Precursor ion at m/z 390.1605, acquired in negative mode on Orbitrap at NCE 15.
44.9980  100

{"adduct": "[M+HCOO]-", "formula": "C17H23N5OS", "smiles": "O=C(NC1CCCCC1)N1CCN(c2ncnc3sccc23)CC1"}
